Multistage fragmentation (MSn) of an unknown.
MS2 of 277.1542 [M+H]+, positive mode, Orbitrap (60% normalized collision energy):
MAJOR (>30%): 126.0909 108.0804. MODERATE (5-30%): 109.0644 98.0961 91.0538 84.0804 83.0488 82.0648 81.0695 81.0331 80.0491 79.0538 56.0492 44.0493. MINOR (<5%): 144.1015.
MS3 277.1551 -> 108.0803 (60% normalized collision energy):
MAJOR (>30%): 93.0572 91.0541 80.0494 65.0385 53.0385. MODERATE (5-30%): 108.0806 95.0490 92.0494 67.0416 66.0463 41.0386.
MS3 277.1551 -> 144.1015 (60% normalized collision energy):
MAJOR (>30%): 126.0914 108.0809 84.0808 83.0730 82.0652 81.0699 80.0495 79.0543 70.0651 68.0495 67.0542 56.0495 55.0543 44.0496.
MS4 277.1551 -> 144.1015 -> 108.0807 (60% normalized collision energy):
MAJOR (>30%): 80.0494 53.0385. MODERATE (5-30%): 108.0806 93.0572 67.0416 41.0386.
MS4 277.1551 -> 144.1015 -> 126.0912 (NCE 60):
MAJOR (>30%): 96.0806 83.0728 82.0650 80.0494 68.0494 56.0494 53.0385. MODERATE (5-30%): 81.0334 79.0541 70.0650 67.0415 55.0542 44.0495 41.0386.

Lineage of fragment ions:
C15H21N2O3+ -(C8H11NO3)-> C7H10N+
C15H21N2O3+ -(C8H7NO)-> C7H14NO2+ -(H4O2)-> C7H10N+
C15H21N2O3+ -(C8H7NO)-> C7H14NO2+ -(H2O)-> C7H12NO+
{"formula": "C15H20N2O3", "smiles": "Cc1cccc(NC(=O)N2CCCC(CC(=O)O)C2)c1"}
